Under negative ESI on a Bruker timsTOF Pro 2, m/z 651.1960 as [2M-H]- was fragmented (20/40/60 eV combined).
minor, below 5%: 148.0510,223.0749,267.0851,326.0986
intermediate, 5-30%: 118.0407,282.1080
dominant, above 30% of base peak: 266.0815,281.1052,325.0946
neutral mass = 326.1015
formula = C16H14N4O4
fragments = 325.0946 C16H13N4O4-, 281.1052 C15H13N4O2-, 118.0407 C6H4N3-
smiles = COc1ccc(C(NC(=O)c2ccc3nncn3c2)C(=O)O)cc1
